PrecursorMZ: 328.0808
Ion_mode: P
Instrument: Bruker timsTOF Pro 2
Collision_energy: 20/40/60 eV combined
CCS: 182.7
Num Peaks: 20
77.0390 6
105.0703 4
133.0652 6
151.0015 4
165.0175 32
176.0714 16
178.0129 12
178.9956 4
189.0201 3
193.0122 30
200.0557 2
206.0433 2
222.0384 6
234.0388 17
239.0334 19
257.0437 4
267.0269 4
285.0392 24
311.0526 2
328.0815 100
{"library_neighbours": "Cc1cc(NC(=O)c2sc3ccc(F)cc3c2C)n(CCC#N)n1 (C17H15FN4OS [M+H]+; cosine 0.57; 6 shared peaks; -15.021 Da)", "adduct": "[M+H-CH3OH]+", "formula": "C19H18FNO3S", "fragments": "234.0388 C12H9FNOS+; 193.0122 C10H6FOS+; 165.0175 C9H6FS+", "smiles": "c12c(F)cccc1sc(C(=O)NCCOc1ccccc1)c2COC"}
